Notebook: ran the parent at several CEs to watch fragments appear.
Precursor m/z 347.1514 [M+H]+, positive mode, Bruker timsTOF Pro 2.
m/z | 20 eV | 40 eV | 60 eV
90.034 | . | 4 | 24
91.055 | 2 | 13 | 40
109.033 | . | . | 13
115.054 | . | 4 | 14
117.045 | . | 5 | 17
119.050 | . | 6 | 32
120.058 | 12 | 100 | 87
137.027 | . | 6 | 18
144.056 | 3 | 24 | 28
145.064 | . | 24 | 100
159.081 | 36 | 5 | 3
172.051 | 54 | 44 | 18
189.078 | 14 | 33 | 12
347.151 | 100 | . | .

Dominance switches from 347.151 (C20H19N4O2+) to 145.064 (C10H9O+) across the collision energy range.
Propose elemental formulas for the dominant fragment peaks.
189.078 C9H9N4O+, 172.051 C9H6N3O+, 159.081 C11H11O+, 145.064 C10H9O+, 144.056 C8H6N3+, 119.050 C8H7O+, 115.054 C9H7+, 91.055 C7H7+
Which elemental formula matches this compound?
C20H18N4O2
Name:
N-{2-[4-(prop-2-yn-1-yloxy)phenyl]ethyl}-3-(1H-1,2,4-triazol-1-yl)benzamide
What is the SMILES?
c1cc(C(=O)NCCc2ccc(OCC#C)cc2)cc(-n2cncn2)c1
